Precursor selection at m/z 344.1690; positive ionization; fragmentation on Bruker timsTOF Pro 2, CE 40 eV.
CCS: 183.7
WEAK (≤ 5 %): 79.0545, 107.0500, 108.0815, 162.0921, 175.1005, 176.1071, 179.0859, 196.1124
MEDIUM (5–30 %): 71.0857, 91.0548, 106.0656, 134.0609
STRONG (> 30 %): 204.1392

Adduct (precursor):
[M+H]+
Give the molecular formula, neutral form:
C20H25NO2S
What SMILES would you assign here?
CCC(C)(C)C(=O)Nc1cccc(CS(=O)Cc2ccccc2)c1
Compound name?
2,2-dimethyl-N-[3-(phenylmethanesulfinylmethyl)phenyl]butanamide
